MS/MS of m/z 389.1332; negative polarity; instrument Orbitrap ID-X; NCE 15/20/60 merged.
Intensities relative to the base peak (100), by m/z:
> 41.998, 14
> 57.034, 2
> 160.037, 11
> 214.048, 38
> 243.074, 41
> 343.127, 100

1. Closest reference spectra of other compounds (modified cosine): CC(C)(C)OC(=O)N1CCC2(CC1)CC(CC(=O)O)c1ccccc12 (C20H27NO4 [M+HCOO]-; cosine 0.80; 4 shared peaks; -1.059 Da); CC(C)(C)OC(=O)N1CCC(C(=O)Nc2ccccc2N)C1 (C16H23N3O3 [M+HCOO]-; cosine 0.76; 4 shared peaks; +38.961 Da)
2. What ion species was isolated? [M+HCOO]-
3. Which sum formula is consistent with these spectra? C16H19F3N2O3
4. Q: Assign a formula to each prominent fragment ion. 343.127 C16H18F3N2O3-; 41.998 CNO-
5. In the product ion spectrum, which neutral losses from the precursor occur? CH2O2 (formic acid from the adduct) to 343.127
6. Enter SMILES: CC(C)(C)OC(=O)N1CC(C(=O)Nc2cccc(C(F)(F)F)c2)C1
